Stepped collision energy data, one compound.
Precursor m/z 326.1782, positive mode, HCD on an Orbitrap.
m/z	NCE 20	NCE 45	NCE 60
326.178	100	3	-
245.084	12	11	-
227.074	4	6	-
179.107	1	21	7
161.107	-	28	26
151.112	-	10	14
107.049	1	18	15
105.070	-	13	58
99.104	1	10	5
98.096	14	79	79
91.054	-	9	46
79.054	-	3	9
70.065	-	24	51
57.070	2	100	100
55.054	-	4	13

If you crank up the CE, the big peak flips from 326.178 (C17H28NO3S+) to 57.070 (C4H9+).
Q: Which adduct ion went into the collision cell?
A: [M+H]+
Q: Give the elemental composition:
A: C17H27NO3S
Q: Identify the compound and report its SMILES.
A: COc1ccc(S(=O)(=O)N2CCCCCC2)cc1C(C)(C)C
